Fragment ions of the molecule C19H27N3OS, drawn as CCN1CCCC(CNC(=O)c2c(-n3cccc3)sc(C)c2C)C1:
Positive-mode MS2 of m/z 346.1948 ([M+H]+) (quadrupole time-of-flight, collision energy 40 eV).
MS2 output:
dominant, 30-100% at m/z 176.0540 [C10H10NS+], 204.0487 [C11H10NOS+].
intermediate, 5-30% at m/z 206.0464.
minor, 0-5% at m/z 126.1288 [C8H16N+], 143.0738, 178.0507.
Collision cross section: 182.3
